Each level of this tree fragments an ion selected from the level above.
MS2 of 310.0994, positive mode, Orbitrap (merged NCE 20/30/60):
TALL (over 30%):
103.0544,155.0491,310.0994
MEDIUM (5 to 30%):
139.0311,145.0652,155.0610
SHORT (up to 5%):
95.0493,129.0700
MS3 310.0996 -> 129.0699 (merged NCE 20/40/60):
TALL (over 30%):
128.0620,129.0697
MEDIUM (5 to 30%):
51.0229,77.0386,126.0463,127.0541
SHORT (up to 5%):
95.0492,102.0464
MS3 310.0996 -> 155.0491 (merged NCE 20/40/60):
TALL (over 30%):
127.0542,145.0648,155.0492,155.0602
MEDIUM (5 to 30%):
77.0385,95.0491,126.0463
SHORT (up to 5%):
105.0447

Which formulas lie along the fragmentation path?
C19H17ClNO+ -(C9H8ClNO)-> C10H9+
C19H17ClNO+ -(C8H10ClN)-> C11H7O+
1. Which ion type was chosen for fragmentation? [M+H]+
2. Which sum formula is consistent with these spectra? C19H16ClNO
3. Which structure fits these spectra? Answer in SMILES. O=C(NCCc1cccc(Cl)c1)c1cccc2ccccc12
